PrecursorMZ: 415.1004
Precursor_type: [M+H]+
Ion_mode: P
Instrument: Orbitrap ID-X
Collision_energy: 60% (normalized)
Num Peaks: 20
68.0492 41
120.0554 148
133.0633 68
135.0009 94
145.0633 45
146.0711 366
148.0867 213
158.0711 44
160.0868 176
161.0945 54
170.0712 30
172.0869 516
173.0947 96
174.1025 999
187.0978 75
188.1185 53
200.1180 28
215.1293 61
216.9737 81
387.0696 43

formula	C18H18N6O2S2
groups	sulfonamide; benzene ring; pyridine; pyrrolidine; imidazole
smiles	CCn1c(C2CCN(S(=O)(=O)c3cccc4nsnc34)C2)nc2cccnc21
name	4-[(3-{3-ETHYL-3H-IMIDAZO[4,5-B]PYRIDIN-2-YL}PYRROLIDIN-1-YL)SULFONYL]-2,1,3-BENZOTHIADIAZOLE
